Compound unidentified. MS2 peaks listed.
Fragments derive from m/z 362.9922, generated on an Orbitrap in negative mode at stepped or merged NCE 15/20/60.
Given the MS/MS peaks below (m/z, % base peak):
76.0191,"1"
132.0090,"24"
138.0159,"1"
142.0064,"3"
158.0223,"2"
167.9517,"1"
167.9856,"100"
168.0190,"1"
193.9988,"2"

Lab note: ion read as [M-H]-, so M = 362.9922 + 1.0073 = 363.9995 Da.
Elemental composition C14H9Cl2F3N2O2 (+0.4 ppm, RDBE 9), picked from 87 formulas within 5 ppm.
Can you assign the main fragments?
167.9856 C7H3ClNO2-, loss of C7H5ClF3N
132.0090 C7H2NO2-, loss of C7H6Cl2F3N
Fragment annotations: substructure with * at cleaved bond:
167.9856 *C(=O)Nc1cc(Cl)ccc1O
132.0090 *C(=O)Nc1cc(*)ccc1O
With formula C14H9Cl2F3N2O2, the structure that explains the spectrum is O=C(Nc1cc(Cl)ccc1O)Nc1cc(C(F)(F)F)ccc1Cl.
Class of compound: N-phenylureas
